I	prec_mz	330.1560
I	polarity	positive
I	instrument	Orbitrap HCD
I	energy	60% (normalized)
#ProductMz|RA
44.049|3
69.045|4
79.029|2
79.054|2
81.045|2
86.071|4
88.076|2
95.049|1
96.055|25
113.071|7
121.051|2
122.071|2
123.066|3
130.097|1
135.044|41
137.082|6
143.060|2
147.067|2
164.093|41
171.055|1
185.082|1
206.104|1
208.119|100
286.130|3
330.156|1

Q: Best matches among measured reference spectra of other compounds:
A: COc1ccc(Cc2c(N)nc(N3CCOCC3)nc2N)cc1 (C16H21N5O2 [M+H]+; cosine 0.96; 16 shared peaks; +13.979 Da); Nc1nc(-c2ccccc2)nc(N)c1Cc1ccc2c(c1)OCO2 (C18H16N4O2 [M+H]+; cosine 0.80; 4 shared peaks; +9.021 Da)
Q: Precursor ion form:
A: [M+H]+
Q: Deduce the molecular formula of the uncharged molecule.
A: C16H19N5O3
Q: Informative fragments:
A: 135.044 = methylenedioxybenzyl or methoxybenzoyl
Q: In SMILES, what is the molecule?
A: Nc1nc(N2CCOCC2)nc(N)c1Cc1ccc2c(c1)OCO2
